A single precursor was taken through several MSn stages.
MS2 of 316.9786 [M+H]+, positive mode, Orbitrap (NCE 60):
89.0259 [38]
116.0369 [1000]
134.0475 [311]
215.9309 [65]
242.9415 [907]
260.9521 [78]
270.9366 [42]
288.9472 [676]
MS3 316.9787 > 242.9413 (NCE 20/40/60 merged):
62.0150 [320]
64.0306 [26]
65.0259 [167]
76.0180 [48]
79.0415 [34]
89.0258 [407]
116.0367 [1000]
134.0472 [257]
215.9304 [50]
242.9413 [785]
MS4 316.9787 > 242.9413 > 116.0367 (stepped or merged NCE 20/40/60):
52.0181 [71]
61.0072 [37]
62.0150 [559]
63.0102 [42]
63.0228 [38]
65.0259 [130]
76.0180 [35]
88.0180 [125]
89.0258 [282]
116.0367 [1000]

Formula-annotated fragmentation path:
C10H10IN2O2+ -(C3H6O2)-> C7H4IN2+ -(I)-> C7H4N2+
Formula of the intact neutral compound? C10H9IN2O2. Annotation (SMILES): CCOC(=O)c1cccn2c(I)cnc12.
